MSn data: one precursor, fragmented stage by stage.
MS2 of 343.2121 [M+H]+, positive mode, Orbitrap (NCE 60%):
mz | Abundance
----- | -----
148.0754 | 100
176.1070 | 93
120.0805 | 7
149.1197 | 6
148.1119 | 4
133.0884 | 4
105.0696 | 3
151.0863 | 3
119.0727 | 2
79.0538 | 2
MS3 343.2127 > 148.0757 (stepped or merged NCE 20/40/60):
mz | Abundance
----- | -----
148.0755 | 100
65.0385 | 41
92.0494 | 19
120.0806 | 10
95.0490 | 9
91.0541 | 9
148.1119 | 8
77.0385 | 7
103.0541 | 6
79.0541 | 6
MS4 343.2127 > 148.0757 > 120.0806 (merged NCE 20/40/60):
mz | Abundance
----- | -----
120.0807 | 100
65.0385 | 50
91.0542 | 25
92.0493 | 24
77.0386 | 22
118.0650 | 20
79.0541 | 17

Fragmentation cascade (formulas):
C19H27N4O2+ -(C10H17N3O)-> C9H10NO+ -(CO)-> C8H10N+
FORMULA	C19H26N4O2
SMILES	C(=O)(c1ccc(N(CC)CC)cc1)N1CCC(c2cc(N)on2)CC1
NAME	3-{1-[4-(DIETHYLAMINO)BENZOYL]PIPERIDIN-4-YL}-1,2-OXAZOL-5-AMINE
